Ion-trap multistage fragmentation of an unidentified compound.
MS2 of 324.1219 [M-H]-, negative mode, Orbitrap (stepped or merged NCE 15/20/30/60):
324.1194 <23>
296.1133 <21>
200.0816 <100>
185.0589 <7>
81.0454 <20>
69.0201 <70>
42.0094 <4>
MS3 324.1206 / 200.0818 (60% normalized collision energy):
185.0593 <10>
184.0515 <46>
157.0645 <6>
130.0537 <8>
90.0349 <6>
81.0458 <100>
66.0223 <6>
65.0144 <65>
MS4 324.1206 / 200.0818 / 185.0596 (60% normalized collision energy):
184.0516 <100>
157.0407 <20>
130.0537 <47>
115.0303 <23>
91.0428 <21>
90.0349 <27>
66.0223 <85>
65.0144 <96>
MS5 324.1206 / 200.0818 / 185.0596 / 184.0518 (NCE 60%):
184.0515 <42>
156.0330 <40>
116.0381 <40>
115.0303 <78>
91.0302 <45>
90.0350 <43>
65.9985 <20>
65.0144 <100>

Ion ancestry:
C15H14N7O2-, minus C4H4N4O gives C11H10N3O-, minus CH3 gives C10H7N3O-, minus H gives C10H6N3O-
Question: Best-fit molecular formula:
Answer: C15H15N7O2
Question: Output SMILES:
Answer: Cn1ccnc1C(=O)c1ccc(NC(=O)CCn2cnnn2)cc1
